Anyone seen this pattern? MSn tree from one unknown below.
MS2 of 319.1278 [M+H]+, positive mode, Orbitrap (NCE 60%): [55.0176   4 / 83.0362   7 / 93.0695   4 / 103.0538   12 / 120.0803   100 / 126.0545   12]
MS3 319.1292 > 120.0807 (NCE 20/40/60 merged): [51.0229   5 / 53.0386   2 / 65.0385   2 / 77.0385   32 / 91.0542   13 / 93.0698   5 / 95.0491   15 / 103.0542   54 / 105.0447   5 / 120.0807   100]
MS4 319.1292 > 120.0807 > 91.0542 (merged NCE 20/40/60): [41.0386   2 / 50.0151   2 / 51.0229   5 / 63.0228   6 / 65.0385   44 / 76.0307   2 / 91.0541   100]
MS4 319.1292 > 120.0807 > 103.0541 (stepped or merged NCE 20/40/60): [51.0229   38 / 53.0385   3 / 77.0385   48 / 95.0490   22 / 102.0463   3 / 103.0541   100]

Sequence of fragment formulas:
C16H19N2O5+ -(C8H9NO5)-> C8H10N+ -(CH3N)-> C7H7+
C16H19N2O5+ -(C8H9NO5)-> C8H10N+ -(H3N)-> C8H7+
Formula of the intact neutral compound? C16H18N2O5
Deduced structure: COc1cc(CCC(=O)NC(Cc2ccccc2)C(=O)O)on1
